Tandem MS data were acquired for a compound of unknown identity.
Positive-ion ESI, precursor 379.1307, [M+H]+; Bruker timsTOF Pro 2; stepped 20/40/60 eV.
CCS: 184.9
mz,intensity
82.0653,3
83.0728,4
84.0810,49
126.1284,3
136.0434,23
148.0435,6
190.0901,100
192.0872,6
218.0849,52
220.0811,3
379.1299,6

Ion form [M+H]+; neutral M computed as 379.1307 - 1.0073 = 378.1234.
Candidates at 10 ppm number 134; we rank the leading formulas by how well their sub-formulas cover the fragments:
C16H19ClF4N4 0.0 ppm, 100%
C14H16ClFN10 +0.6 ppm, 100%
C15H20F2N2O7 -1.1 ppm, 100%
C11H16F6N6O2 -1.2 ppm, 100%
C16H21F3N2O3S +2.4 ppm, 100%
Candidates C16H21F3N2O3S and C16H19ClF4N4 share identical fragment coverage; final call C16H21F3N2O3S (+2.4 ppm, RDBE 6).
Top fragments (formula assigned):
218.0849 C9H16NO3S+, loss of C7H6F3N
190.0901 C8H16NO2S+, loss of C8H6F3NO
148.0435 C5H10NO2S+, loss of C11H12F3NO
136.0434 C4H10NO2S+, loss of C12H12F3NO
84.0810 C5H10N+, loss of C11H12F3NO3S; tetrahydropyridinium (piperidine type)
83.0728 C5H9N+, loss of C11H13F3NO3S
Cleavage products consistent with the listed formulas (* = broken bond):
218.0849 *C(=O)C1CCCN(S(=O)(=O)CCC)C1
190.0901 *C1CCCN(S(=O)(=O)CCC)C1
84.0810 *C1CCCN(*)C1
83.0728 *C1CCCN(*)C1
What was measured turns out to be C(=O)(Nc1cccc(C(F)(F)F)c1)C1CCCN(S(=O)(=O)CCC)C1, i.e. C16H21F3N2O3S.
